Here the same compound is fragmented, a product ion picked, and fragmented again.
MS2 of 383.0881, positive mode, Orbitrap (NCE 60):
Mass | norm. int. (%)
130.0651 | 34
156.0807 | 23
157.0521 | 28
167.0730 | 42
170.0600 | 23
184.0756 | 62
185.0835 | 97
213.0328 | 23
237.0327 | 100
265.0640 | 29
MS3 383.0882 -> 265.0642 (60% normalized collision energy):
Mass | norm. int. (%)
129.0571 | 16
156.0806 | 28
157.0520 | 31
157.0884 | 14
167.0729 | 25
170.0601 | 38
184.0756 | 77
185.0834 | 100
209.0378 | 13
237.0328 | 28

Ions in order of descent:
C14H18F3N2O5S+ -(C2H5F3O2)-> C12H13N2O3S+
Q: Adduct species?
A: [M+H]+
Q: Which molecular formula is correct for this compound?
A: C14H17F3N2O5S
Q: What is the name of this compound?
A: 5-sulfamoyl-2-[3-(2,2,2-trifluoroethoxy)piperidin-1-yl]benzoic acid
Q: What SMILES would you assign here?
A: NS(=O)(=O)c1ccc(N2CCCC(OCC(F)(F)F)C2)c(C(=O)O)c1
